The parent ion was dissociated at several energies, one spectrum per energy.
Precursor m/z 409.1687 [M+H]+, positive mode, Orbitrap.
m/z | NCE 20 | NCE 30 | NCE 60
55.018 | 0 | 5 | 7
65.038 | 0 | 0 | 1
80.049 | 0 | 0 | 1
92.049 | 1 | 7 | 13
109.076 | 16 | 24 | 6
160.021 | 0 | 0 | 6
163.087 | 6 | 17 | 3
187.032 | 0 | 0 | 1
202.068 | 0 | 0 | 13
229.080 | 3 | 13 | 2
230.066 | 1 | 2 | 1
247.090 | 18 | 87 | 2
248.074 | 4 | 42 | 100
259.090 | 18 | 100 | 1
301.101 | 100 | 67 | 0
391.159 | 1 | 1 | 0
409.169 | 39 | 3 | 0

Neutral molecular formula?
C22H24N4O2S
Proposed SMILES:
CC(C)c1ccc(-c2nc(C(=O)NCCC(=O)NCc3cccnc3)cs2)cc1
